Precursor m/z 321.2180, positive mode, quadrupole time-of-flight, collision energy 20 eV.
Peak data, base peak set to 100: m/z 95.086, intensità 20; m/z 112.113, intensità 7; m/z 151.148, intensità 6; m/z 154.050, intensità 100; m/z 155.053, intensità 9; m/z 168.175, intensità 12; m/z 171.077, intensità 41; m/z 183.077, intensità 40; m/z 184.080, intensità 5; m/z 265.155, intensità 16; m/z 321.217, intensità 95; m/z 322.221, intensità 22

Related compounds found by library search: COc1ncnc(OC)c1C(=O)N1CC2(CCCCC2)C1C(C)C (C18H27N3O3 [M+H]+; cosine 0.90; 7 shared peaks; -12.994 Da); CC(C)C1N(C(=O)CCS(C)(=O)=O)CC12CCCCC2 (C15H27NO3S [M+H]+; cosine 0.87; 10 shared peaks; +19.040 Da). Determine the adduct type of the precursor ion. [M+H]+. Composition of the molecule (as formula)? C18H28N2O3. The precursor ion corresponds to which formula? C18H29N2O3+. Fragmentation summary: 265.155 C14H21N2O3+; 183.077 C8H11N2O3+; 171.077 C7H11N2O3+; 168.175 C11H22N+; 154.050 C7H8NO3+; 151.148 C11H19+; 112.113 C7H14N+; 95.086 C7H11+. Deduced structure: COc1cc(CCC(=O)N2CC3(CCCCC3)C2C(C)C)on1.
